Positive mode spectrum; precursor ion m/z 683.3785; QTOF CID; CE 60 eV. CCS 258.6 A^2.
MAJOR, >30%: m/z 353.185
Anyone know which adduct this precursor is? [2M+Na]+. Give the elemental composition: C19H26N2O3. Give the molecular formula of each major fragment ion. 353.185 C19H26N2NaO3+.
